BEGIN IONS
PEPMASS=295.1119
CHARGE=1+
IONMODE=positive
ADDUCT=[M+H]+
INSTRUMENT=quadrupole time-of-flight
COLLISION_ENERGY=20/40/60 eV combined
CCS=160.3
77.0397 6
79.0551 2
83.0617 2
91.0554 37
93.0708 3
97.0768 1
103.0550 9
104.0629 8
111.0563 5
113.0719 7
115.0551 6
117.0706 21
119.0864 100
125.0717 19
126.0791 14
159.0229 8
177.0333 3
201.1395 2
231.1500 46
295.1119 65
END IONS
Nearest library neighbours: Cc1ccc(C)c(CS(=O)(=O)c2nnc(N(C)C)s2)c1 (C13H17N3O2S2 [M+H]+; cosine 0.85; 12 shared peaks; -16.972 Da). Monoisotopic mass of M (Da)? 294.1038. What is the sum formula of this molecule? C14H18N2O3S. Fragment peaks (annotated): 119.0864 C9H11+, 117.0706 C9H9+, 113.0719 C5H9N2O+, 111.0563 C5H7N2O+, 104.0629 C8H8+, 103.0550 C8H7+, 91.0554 C7H7+, 77.0397 C6H5+. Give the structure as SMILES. Cc1ccc(CCS(=O)(=O)c2ncc(CO)n2C)cc1.
